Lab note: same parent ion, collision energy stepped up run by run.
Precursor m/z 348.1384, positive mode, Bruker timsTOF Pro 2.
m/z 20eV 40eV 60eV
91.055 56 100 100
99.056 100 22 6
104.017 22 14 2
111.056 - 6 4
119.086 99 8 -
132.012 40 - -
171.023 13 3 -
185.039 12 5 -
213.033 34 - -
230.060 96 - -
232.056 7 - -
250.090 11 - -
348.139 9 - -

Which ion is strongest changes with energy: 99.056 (C4H7N2O+) at the low end, 91.055 (C7H7+) at the high end.
Adduct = [M+H]+
Formula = C17H21N3O3S
Smiles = CCC(NC(=O)CSCC(=O)Nc1cc(C)on1)c1ccccc1
Name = 2-({[(5-methyl-1,2-oxazol-3-yl)carbamoyl]methyl}sulfanyl)-N-(1-phenylpropyl)acetamide
